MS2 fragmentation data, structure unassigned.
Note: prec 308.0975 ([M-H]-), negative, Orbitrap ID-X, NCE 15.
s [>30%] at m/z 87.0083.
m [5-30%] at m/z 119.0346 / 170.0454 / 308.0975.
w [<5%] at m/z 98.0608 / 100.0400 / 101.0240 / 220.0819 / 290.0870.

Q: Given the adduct [M-H]-, what is the neutral mass? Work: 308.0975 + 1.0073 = 309.1048 Da.
Formula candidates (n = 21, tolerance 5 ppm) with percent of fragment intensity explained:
C12H20FNO5S +0.5 ppm, 96%
C11H19NO9 -3.9 ppm, 100%
C15H19NO4S +4.2 ppm, 96%
C13H21F2NOS2 +4.9 ppm, 90%
m/z 220.0819 -> C8H14NO6- (from C11H19NO9); no match within C15H19NO4S.
Formula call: C11H19NO9 | -3.9 ppm | RDBE 3
Explained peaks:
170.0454 C7H8NO4-, loss of C4H10O5
119.0346 C4H7O4-, loss of C7H11NO5
87.0083 C3H3O3-, loss of C8H15NO6
Which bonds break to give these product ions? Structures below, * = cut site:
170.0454 *C1OC(*)(O)CC(O)C1NC(C)=O
87.0083 *CC(*)(O)C(=O)O
Here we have N-acetylneuraminic acid, C11H19NO9, whose SMILES is O=C(C)NC1C(O)CC(O)(C(=O)O)OC1C(O)C(O)CO.
From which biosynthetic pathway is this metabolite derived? Carbohydrates / Aminosugars and aminoglycosides / Aminosugars
From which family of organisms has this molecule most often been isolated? Hominidae
